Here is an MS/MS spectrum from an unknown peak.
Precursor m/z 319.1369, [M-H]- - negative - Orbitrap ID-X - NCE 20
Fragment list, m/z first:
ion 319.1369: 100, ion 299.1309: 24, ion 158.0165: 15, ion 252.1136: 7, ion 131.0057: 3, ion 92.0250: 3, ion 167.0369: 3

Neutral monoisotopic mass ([M-H]-): 319.1369 + 1.0073 = 320.1442 Da
Within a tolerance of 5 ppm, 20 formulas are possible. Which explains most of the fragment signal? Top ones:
C16H26F2S2 -0.7 ppm, 48%
C12H23F3O6 -1.6 ppm, 44%
C16H18F2N4O -2.2 ppm, 100%
C8H20ClF3N8 -3.1 ppm, 57%
On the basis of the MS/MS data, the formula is C16H18F2N4O (-2.2 ppm; 9 rings and double bonds).
Formulas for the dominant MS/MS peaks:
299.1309 C16H16FN4O-, loss of hydrogen fluoride (FH)
252.1136 C15H14N3O-, loss of CH3F2N
Annotation: Cc1ccccc1CC1CN(C(=O)Nc2cnn(C(F)F)c2)C1, C16H18F2N4O
